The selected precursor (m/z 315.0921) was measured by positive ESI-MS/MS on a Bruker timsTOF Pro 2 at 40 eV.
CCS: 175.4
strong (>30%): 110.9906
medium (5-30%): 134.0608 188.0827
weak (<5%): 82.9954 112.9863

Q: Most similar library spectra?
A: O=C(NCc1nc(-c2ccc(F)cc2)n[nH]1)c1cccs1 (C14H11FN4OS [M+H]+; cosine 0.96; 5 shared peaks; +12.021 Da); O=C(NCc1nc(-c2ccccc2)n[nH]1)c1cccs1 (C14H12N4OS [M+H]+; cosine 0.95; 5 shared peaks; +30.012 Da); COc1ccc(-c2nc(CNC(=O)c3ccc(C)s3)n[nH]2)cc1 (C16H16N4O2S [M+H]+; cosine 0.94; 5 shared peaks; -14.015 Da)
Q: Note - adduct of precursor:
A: [M+H]+
Q: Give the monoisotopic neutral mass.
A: 314.0837
Q: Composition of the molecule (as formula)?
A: C15H14N4O2S
Q: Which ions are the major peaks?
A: 188.0827 C10H10N3O+; 110.9906 C5H3OS+
Q: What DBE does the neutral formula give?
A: 11
Q: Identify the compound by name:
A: N-{[5-(4-methoxyphenyl)-1H-1,2,4-triazol-3-yl]methyl}thiophene-2-carboxamide
Q: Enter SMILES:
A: COc1ccc(-c2nc(CNC(=O)c3cccs3)n[nH]2)cc1
